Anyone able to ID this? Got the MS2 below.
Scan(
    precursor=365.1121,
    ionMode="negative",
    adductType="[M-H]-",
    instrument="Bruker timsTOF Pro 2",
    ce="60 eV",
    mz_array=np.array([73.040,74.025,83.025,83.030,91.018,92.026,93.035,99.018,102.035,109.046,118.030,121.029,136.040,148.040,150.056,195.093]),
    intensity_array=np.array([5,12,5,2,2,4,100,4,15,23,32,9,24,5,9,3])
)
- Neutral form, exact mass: 366.1191
- Composition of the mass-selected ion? C18H16F3N2O3-
- Which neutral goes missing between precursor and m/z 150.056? C10H8F3NO
- Best-fit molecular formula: C18H17F3N2O3
- What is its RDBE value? 10
- Functional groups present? amide, benzene ring, aryl fluoride
- Can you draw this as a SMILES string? O=C(CNC(=O)c1ccccc1OC(F)F)NCCc1ccc(F)cc1
